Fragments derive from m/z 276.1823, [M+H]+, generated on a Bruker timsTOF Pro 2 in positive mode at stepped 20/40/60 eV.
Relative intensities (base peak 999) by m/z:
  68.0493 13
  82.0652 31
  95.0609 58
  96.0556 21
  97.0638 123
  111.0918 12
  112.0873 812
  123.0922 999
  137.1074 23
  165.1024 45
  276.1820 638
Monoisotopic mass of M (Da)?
275.1746
Which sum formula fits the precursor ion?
C14H22N5O+
Assigned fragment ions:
123.0922 C7H11N2+, 112.0873 C5H10N3+, 95.0609 C5H7N2+
Fragment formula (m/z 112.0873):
C5H10N3+
Which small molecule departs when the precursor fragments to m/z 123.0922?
C7H11N3O
Which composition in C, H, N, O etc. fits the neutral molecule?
C14H21N5O
Calc. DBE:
7
Contained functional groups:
amide; pyrazole
Write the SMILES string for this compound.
Cc1cc(NC(=O)CCc2c(C)nn(C)c2C)n(C)n1
